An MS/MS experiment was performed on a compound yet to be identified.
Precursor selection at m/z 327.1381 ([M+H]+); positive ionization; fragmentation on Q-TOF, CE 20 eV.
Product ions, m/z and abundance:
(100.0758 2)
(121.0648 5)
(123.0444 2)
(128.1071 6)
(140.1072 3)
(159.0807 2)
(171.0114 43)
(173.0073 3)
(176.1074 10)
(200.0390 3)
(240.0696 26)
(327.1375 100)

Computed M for [M+H]+: 327.1381 - 1.0073 = 326.1308
54 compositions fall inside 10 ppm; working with C15H22N2O4S (+2.4 ppm; RDBE 6).
Fragment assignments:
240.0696 C11H14NO3S+, loss of morpholine (C4H9NO)
171.0114 C7H7O3S+, loss of C8H16N2O
140.1072 C8H14NO+, loss of C7H9NO3S
128.1071 C7H14NO+, loss of C8H9NO3S
121.0648 C8H9O+, loss of C7H14N2O3S
Fragments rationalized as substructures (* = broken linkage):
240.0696 *C1(C)CN(S(=O)(=O)c2ccccc2OC)C1
171.0114 *S(=O)(=O)c1ccccc1OC
140.1072 *CC(C)(C*)N1CCOCC1
The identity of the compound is COc1ccccc1S(=O)(=O)N1CC(C)(N2CCOCC2)C1, formula C15H22N2O4S.
